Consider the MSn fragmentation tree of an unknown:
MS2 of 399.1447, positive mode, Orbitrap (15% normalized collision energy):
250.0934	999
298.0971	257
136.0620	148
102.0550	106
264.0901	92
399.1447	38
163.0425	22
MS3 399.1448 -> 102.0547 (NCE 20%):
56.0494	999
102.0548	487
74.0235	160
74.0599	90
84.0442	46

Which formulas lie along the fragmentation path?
C15H23N6O5S+ -(C11H15N5O3S)-> C4H8NO2+
1. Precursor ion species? [M]+
2. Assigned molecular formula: C15H23N6O5S+
3. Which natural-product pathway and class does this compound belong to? Carbohydrates > Nucleosides
4. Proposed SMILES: C[S+](CCC(N)C(=O)O)CC1OC(n2cnc3c(N)ncnc32)C(O)C1O
5. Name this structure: S-adenosyl-L-methionine
6. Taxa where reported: Homo sapiens, Arabidopsis thaliana
